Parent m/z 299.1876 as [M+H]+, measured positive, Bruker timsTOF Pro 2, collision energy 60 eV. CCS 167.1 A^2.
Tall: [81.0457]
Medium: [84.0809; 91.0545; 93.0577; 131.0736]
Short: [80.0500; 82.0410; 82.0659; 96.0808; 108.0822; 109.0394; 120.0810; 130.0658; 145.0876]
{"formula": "C17H22N4O", "smiles": "Cc1cccc(NC2CCN(C(=O)Cn3cccn3)CC2)c1"}
